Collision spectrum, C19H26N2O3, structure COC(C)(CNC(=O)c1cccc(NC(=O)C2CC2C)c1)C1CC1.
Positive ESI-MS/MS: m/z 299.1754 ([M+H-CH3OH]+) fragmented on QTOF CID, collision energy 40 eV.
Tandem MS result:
83.0497(37) 92.0500(5) 119.0864(3) 120.0455(7) 129.0706(4)
131.0737(9) 132.0454(5) 146.0247(6) 146.0974(4) 159.0688(6)
174.0923(25) 202.0870(100)
